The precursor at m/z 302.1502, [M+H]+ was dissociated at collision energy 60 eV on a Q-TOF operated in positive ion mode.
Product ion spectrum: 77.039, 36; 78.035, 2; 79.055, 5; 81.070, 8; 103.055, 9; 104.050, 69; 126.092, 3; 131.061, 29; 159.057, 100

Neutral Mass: 301.1426
Precursor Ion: C16H20N3O3+
Fragments: 159.057 C9H7N2O+, 104.050 C7H6N+, 77.039 C6H5+
Diagnostic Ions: 77.039 = phenyl
Formula: C16H19N3O3
Rdbe: 9
Groups: carboxylic acid, amide, benzene ring, pyrazole
Smiles: Cc1ccc2[nH]nc(C(=O)NC3CCC(C(=O)O)CC3)c2c1
